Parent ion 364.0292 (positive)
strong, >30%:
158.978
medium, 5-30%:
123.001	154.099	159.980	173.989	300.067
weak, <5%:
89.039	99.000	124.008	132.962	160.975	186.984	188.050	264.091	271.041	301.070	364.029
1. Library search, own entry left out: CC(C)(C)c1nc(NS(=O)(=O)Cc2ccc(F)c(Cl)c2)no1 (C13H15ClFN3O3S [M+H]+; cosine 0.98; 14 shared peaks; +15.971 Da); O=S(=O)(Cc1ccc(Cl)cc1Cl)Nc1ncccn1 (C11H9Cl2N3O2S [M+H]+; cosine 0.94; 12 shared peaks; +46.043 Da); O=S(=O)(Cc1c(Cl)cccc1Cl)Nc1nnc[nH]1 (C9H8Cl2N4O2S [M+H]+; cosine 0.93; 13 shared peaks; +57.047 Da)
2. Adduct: [M+H]+
3. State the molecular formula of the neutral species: C13H15Cl2N3O3S
4. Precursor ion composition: C13H16Cl2N3O3S+
5. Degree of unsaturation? 7
6. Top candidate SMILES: CC(C)(C)c1nc(NS(=O)(=O)Cc2ccc(Cl)cc2Cl)no1
7. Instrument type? Bruker timsTOF Pro 2
8. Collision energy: stepped 20/40/60 eV
9. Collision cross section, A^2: 169.6
